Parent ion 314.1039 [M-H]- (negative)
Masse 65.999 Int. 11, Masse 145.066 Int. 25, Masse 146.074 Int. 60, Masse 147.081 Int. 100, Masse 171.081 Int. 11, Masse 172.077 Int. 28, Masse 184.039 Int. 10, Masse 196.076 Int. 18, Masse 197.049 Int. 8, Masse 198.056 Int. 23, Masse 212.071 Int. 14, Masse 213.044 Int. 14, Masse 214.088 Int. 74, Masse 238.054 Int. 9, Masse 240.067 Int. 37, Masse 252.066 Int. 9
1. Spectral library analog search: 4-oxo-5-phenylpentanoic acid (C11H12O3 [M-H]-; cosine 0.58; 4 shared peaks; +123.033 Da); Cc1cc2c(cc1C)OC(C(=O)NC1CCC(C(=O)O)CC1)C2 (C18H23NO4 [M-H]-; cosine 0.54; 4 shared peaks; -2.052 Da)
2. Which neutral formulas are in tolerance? C18H21NS2 (-1.2 ppm), C17H17NO5 (+1.6 ppm), C18H18FNOS (+5.9 ppm); 46 CHNOPSFCl formulas within 10 ppm
3. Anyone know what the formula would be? C17H17NO5
4. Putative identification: 5-{[(2,2-dimethyl-2,3-dihydro-1-benzofuran-6-yl)formamido]methyl}furan-2-carboxylic acid
5. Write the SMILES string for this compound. C(=O)(O)c1ccc(CNC(=O)c2ccc3c(c2)OC(C)(C)C3)o1
6. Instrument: Bruker timsTOF Pro 2
7. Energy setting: 60 eV
8. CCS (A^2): 192.5
